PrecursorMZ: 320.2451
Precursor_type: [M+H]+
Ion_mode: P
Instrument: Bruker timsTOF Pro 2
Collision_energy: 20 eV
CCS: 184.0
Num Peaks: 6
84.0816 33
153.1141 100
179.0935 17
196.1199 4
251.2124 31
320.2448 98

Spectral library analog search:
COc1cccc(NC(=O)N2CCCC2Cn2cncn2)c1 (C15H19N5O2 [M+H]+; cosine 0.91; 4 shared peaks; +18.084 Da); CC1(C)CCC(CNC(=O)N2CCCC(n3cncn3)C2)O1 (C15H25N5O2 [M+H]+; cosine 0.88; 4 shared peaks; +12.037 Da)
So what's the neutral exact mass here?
319.2372
Formulas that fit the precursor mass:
C17H29N5O (+1.9 ppm), C16H33NO5 (+6.1 ppm), C14H33N5OS (-8.6 ppm); 7 CHNOPSFCl formulas within 10 ppm
From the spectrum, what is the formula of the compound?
C17H29N5O
Fragmentation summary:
251.2124 C15H27N2O+; 196.1199 C8H14N5O+; 179.0935 C8H11N4O+; 153.1141 C7H13N4+; 84.0816 C5H10N+
double_bond_equivalents:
6
Substructures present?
urea, piperidine
Any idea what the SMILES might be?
CC(C)C1CCC(NC(=O)N2CCCC(n3cncn3)C2)CC1
What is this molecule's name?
N-[4-(propan-2-yl)cyclohexyl]-3-(1H-1,2,4-triazol-1-yl)piperidine-1-carboxamide
